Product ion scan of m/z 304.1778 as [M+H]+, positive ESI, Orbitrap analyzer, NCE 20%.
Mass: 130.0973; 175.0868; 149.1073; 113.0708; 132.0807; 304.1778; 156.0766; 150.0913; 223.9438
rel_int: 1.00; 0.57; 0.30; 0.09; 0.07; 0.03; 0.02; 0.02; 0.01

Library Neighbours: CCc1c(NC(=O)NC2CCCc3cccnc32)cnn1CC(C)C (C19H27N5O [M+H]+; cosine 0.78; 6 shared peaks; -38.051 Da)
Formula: C15H21N5O2
Fragments: 175.0868 C10H11N2O+; 149.1073 C9H13N2+; 132.0807 C9H10N+; 130.0973 C5H12N3O+; 113.0708 C5H9N2O+
Groups: urea, pyridine
Smiles: O=C(NCCN1CCNC1=O)NC1CCCc2cccnc21
